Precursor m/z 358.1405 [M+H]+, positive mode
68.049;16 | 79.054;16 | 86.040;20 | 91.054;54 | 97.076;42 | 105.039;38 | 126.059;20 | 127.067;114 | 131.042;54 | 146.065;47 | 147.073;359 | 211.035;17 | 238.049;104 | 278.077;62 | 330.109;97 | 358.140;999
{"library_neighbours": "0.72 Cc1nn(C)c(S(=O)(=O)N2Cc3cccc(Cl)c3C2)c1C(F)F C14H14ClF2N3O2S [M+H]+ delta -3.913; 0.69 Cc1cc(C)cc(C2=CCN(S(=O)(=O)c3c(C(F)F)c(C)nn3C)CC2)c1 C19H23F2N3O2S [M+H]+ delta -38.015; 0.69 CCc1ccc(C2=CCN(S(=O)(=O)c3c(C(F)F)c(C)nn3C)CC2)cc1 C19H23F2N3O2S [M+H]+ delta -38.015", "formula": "C16H21F2N3O2S", "fragments": "330.109 C14H18F2N3O2S+; 278.077 C10H14F2N3O2S+; 147.073 C6H9F2N2+; 131.042 C5H5F2N2+; 127.067 C6H8FN2+", "neutral_losses": "C2H4 (ethylene) to 330.109", "rdbe": "7", "groups": "sulfonamide; pyrrolidine; pyrazole", "smiles": "Cc1nn(C)c(S(=O)(=O)N2CC3C4C=CC(CC4)C3C2)c1C(F)F", "name": "4-{[4-(difluoromethyl)-1,3-dimethyl-1H-pyrazol-5-yl]sulfonyl}-4-azatricyclo[5.2.2.0,2,6]undec-8-ene", "instrument": "Bruker timsTOF Pro 2", "collision_energy": "stepped 20/40/60 eV", "ccs": "176.8"}
